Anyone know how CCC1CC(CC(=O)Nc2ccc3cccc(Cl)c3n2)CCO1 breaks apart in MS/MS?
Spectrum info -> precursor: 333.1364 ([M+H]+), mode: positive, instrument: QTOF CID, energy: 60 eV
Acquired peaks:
strong (>30%): 162.0110 179.0375
medium (5-30%): 95.0855 116.0498 126.0341 127.0418 143.0609
weak (<5%): 67.0543 91.0546 93.0702
